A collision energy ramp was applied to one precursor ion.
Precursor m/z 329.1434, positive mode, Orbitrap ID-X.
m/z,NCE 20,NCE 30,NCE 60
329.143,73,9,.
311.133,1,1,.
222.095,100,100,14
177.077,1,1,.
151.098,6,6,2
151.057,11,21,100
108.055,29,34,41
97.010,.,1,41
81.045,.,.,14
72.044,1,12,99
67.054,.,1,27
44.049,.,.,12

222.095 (C12H16NOS+) dominates at low energy and 151.057 (C9H11S+) at high energy.
Adduct: [M+H]+
Formula: C17H20N4OS
Smiles: O=C(NCCn1ccn2nccc12)C1(c2cccs2)CCCC1
